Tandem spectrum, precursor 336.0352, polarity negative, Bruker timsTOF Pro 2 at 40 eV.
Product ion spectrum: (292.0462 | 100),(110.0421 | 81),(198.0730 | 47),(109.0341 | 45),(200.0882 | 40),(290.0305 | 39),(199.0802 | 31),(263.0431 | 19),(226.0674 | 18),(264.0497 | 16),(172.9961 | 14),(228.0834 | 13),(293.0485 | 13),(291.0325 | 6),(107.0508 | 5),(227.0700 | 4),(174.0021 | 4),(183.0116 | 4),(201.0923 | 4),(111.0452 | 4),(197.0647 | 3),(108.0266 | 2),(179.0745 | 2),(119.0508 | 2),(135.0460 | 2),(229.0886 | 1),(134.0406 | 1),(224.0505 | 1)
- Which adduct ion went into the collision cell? [M-H]-
- Formulas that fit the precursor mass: C15H12FNO5S (+1.3 ppm), C8H10ClF2N9S (-3.5 ppm), C10H19Cl2FNO4P (+3.6 ppm), C13H9F2N5O2S (-6.0 ppm); 100 CHNOPSFCl formulas within 10 ppm
- What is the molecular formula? C15H12FNO5S
- Major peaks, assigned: 292.0462 C14H11FNO3S-, 290.0305 C14H9FNO3S-, 264.0497 C13H11FNO2S-, 263.0431 C13H10FNO2S-, 183.0116 C8H7O3S-, 172.9961 C6H4FNO2S-, 110.0421 C6H5FN-
- Total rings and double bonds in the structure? 10
- Which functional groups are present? carboxylic acid, aniline nitrogen, sulfonamide, benzene ring, aryl fluoride
- Compound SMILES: O=C(O)c1cc(F)ccc1NS(=O)(=O)c1ccc2c(c1)COC2
- What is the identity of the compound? 2-(1,3-dihydro-2-benzofuran-5-sulfonamido)-5-fluorobenzoic acid
